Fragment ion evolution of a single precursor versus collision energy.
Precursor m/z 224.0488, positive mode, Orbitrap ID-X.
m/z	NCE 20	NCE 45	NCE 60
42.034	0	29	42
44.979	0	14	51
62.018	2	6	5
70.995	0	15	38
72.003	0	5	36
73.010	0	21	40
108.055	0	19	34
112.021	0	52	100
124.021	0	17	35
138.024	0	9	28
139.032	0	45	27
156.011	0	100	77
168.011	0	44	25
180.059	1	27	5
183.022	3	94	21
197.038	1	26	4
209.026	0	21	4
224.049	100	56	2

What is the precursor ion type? [M+H]+. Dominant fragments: 209.026 C8H7N3O2S+, 180.059 C8H10N3S+. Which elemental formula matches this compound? C9H9N3O2S. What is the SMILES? Cc1nc(-c2cnn(C)c2)sc1C(=O)O.
